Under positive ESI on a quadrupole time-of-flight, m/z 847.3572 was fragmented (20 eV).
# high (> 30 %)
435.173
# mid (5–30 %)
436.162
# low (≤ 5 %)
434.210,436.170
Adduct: [2M+Na]+
Formula: C18H23F3N6O2
